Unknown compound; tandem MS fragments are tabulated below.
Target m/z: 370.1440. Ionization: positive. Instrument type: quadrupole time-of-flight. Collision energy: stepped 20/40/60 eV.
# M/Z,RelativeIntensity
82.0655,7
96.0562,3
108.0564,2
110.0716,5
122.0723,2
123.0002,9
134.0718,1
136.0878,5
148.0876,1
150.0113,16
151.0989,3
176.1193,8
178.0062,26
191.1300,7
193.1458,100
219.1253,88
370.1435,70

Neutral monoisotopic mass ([M+H]+): 370.1440 - 1.0073 = 369.1367 Da
Mass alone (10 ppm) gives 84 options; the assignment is C19H20ClN5O, error +2.9 ppm, RDBE 12.
Fragment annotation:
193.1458 C10H17N4+, loss of C9H4ClNO
191.1300 C10H15N4+, loss of C9H6ClNO
178.0062 C9H5ClNO+, loss of C10H16N4
150.0113 C8H5ClN+, loss of C11H16N4O
82.0655 C5H8N+, loss of C14H13ClN4O
Each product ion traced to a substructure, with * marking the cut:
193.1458 *N1CCC(c2nncn2C2CC2)CC1
191.1300 *N1CCC(c2nncn2C2CC2)CC1
178.0062 *C(=O)c1[nH]c2ccccc2c1Cl
150.0113 *c1[nH]c2ccccc2c1Cl
In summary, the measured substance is O=C(c1[nH]c2ccccc2c1Cl)N1CCC(c2nncn2C2CC2)CC1, of composition C19H20ClN5O.
